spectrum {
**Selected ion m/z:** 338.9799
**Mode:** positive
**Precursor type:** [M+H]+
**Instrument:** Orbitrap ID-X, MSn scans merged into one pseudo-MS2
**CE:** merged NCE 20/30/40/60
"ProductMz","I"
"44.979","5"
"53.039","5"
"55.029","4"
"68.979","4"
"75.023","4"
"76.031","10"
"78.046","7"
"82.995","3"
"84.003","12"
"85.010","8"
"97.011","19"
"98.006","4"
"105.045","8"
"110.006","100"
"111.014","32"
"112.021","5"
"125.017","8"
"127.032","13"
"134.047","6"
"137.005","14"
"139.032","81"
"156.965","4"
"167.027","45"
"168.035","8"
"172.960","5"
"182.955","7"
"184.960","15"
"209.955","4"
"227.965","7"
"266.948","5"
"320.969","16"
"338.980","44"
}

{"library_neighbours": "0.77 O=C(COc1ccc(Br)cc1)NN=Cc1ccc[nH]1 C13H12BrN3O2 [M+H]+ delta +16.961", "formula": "C13H11BrN2O2S", "groups": "amide; benzene ring; thiophene; aryl bromide", "smiles": "O=C(COc1cccc(Br)c1)NN=Cc1cccs1", "name": "2-(3-bromophenoxy)-N'-(2-thienylmethylene)acetohydrazide"}
